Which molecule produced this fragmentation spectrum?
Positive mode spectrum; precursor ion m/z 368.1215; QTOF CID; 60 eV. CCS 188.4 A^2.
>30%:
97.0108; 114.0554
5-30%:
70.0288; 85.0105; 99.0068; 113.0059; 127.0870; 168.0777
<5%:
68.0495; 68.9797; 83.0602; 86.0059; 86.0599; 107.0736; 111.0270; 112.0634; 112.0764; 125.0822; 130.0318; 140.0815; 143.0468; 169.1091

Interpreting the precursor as [M+H]+ gives M = 368.1215 - 1.0073, i.e. 367.1142 Da.
Taking C15H21N5O2S2 from the 109 candidates at 10 ppm (+1.5 ppm error, RDBE 8).
Fragment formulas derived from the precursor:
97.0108 C5H5S+, loss of C10H17N5O2S
86.0599 C4H8NO+, loss of C11H14N4OS2
85.0105 C4H5S+, loss of C11H17N5O2S
70.0288 C3H4NO+, loss of C12H18N4OS2
Interpreted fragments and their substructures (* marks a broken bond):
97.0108 *Cc1ccsc1
86.0599 *N1CCOCC1
85.0105 *c1ccsc1
What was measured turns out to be CN(Cc1ccsc1)C(=O)CSc1nnc(N2CCOCC2)n1C, i.e. C15H21N5O2S2.
